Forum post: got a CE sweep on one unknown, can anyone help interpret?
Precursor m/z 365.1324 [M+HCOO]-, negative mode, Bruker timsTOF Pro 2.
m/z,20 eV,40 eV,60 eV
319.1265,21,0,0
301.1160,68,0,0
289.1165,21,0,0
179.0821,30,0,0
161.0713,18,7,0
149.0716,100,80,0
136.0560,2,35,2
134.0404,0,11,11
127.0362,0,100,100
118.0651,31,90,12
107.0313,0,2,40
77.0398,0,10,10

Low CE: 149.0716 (C8H9N2O-) most intense. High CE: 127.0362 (C7H5F2-) most intense.
fragments: 319.1265 C17H17F2N2O2-, 301.1160 C17H15F2N2O-, 289.1165 C16H15F2N2O-, 179.0821 C9H11N2O2-, 161.0713 C9H9N2O-, 149.0716 C8H9N2O-, 136.0560 C8H7FN-, 134.0404 C8H5FN-
formula: C17H18F2N2O2
smiles: O=C(NCCc1cc(F)ccc1F)NC(CO)c1ccccc1
